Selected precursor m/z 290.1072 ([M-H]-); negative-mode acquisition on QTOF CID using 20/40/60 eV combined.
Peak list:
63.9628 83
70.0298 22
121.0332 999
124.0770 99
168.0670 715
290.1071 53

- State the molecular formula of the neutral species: C12H21NO5S
- What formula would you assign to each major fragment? 168.0670 C8H10NO3-; 124.0770 C7H10NO-; 121.0332 C4H9O2S-; 63.9628 O2S-
- Predicted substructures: carboxylic acid; amide; sulfone; pyrrolidine
- Resolved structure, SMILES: CC(C)CS(=O)(=O)CCC(=O)N1CCC(C(=O)O)C1
